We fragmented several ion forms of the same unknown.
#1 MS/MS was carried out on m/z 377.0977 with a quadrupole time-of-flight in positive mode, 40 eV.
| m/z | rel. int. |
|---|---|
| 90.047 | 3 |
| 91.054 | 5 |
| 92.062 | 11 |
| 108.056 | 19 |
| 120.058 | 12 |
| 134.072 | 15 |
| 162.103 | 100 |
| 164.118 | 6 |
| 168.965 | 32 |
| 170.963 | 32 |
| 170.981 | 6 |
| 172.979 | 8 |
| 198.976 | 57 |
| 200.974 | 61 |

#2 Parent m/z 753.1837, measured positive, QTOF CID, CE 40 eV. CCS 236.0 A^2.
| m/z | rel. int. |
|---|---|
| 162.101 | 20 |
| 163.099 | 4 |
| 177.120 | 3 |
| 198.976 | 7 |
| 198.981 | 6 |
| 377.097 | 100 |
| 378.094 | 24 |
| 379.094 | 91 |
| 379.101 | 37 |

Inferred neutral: 376.0904 from 377.0977 as [M+H]+, 376.0882 from 753.1837 as [2M+H]+
Which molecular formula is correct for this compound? C17H21BrN4O
Which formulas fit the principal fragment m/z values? from the [M+H]+ precursor, 198.976 C8H8BrO+, 168.965 C7H6Br+, 162.103 C9H12N3+, 134.072 C7H8N3+, 108.056 C5H6N3+
Structure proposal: COc1ccc(Br)cc1CNC1CCCN(c2cccnn2)C1
